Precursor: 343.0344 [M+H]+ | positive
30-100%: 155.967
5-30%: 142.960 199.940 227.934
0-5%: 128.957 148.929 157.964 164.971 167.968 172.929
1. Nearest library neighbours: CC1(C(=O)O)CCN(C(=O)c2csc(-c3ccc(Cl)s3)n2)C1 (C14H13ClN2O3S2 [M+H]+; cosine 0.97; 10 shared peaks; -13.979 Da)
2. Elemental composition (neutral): C14H15ClN2O2S2
3. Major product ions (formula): 227.934 C8H3ClNOS2+; 199.940 C7H3ClNS2+
4. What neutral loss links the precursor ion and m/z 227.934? C6H13NO
5. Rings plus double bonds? 8
6. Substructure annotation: amide, methoxy, piperidine, thiophene, thiazole, aryl chloride
7. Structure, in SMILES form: COC1CCN(C(=O)c2csc(-c3ccc(Cl)s3)n2)CC1
8. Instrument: Bruker timsTOF Pro 2
9. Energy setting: 60 eV
10. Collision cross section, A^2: 177.0
